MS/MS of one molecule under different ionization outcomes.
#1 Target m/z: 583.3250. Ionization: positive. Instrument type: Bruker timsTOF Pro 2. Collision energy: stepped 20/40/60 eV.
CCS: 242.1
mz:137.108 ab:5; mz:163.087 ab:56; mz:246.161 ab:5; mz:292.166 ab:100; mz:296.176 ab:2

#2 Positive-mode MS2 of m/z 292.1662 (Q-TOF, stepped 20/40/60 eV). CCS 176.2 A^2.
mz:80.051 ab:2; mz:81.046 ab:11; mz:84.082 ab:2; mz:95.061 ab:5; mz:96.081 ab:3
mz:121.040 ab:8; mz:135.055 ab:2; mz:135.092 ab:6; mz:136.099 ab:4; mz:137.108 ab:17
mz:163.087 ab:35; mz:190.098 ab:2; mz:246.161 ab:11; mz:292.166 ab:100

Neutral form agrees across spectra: 291.1589 from 583.3250 as [2M+H]+; 291.1589 from 292.1662 as [M+H]+.
formula: C15H21N3O3
fragments: from the [M+H]+ precursor, 246.161 C14H20N3O+; 163.087 C9H11N2O+; 137.108 C8H13N2+; 121.040 C6H5N2O+; 81.046 C4H5N2+
smiles: CC1CCn2ncc(C(=O)NC(CC3CC3)C(=O)O)c2C1
name: 3-cyclopropyl-2-({5-methyl-4H,5H,6H,7H-pyrazolo[1,5-a]pyridin-3-yl}formamido)propanoic acid
